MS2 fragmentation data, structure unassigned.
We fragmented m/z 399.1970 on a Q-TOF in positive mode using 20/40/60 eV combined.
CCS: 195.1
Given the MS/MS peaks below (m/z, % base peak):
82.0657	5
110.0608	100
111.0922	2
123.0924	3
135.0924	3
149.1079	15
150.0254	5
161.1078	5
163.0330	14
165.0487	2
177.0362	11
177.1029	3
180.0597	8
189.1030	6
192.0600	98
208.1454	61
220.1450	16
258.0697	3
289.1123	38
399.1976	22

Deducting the [M+H]+ adduct from the precursor gives 399.1970 - 1.0073 = 398.1897 Da.
Within 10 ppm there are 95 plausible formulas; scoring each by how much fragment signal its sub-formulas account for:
C17H27FN6O2S -0.8 ppm, 99%
C18H31N4O2PS -2.0 ppm, 99%
C20H26N6OS +2.1 ppm, 100%
C18H28FN4O3P +3.6 ppm, 100%
Result: C20H26N6OS (+2.1 ppm, RDBE 11). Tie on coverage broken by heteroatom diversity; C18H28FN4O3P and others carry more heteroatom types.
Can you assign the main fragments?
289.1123 C14H17N4OS+, loss of C6H10N2
220.1450 C12H18N3O+, loss of C8H9N3S
208.1454 C11H18N3O+, loss of C9H9N3S
192.0600 C9H10N3S+, loss of C11H17N3O
163.0330 C8H7N2S+, loss of C12H20N4O
149.1079 C9H13N2+, loss of C11H14N4OS
110.0608 C6H8NO+, loss of C14H19N5S
These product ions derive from CCc1cc2c(NCC3CC(=O)N(C)C3c3c(C)nn(C)c3C)ncnc2s1, molecular formula C20H26N6OS.
